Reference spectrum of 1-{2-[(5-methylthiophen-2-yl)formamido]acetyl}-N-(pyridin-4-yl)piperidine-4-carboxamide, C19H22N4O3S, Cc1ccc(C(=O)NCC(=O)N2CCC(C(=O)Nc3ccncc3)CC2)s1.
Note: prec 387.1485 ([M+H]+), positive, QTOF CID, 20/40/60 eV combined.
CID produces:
125.006:100 206.130:83 387.150:58 95.061:33 112.076:16 182.028:12 154.033:5 84.081:5 97.011:3
CCS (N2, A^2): 191.3
